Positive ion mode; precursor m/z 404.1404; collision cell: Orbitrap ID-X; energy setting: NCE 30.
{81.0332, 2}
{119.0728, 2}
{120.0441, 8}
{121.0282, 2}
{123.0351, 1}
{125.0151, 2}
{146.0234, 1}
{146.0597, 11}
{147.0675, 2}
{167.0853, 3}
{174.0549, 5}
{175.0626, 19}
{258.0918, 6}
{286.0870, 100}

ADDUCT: [M+H]+
FORMULA: C23H18FN3O3
FRAGMENTS: 146.0597 C9H8NO+, 120.0441 C7H6NO+
SMILES: CC(Oc1ccccc1F)C(=O)Nc1ccc(-c2nc(-c3ccccc3)no2)cc1
